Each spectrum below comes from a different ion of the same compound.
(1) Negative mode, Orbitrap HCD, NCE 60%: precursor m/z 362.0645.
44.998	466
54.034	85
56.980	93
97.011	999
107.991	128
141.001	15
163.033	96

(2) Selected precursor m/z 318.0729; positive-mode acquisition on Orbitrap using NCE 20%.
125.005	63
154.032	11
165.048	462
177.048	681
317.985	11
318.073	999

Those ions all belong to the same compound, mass 317.0663 from 362.0645 as [M+HCOO]-; 317.0656 from 318.0729 as [M+H]+.
Formula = C15H15N3OS2
Fragments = from the [M+H]+ precursor, 177.048 C9H9N2S+; 165.048 C8H9N2S+; 125.005 C6H5OS+
Smiles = s1cc(C)cc1C(=O)NCc1cc(-c2cccs2)nn1C
